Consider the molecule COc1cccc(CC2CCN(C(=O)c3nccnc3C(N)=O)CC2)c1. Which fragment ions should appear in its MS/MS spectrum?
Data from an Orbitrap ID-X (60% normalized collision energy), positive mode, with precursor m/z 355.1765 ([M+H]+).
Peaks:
79.054=3 = C6H7+;
81.070=5 = C6H9+;
91.054=34 = C7H7+;
95.049=6 = C6H7O+;
97.040=19;
105.070=3 = C8H9+;
121.065=100 = C8H9O+;
132.057=3 = C9H8O+;
135.080=4 = C9H11O+;
146.073=3 = C10H10O+;
147.080=18 = C10H11O+;
148.076=3;
150.030=4 = C6H4N3O2+;
159.080=3 = C11H11O+;
161.096=6 = C11H13O+;
162.030=6 = C7H4N3O2+
